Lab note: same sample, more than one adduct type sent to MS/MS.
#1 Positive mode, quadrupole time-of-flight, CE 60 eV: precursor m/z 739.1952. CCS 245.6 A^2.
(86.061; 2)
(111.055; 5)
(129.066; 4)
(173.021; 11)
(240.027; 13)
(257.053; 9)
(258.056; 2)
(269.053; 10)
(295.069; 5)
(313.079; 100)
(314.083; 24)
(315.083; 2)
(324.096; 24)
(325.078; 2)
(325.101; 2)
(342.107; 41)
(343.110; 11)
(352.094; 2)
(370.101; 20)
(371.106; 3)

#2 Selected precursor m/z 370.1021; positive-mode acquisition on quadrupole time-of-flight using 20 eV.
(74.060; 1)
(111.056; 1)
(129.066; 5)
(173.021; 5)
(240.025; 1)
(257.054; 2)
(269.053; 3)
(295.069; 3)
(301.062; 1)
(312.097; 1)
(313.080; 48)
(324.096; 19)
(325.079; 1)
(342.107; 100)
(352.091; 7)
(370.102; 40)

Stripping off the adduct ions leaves 369.0940 from 739.1952 as [2M+H]+, 369.0948 from 370.1021 as [M+H]+.
Which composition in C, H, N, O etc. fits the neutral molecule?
C16H14F3N3O4
For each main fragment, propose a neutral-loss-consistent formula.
from the [M+H]+ precursor, 352.091 C16H13F3N3O3+; 342.107 C15H15F3N3O3+; 324.096 C15H13F3N3O2+; 313.080 C14H12F3N2O3+; 129.066 C5H9N2O2+
Name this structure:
(6S)-6-(hydroxymethyl)-4-{5-[2-(trifluoromethyl)phenyl]-1,2-oxazole-3-carbonyl}piperazin-2-one
Report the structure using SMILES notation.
c1(-c2cc(C(=O)N3CC(=O)NC(CO)C3)no2)ccccc1C(F)(F)F
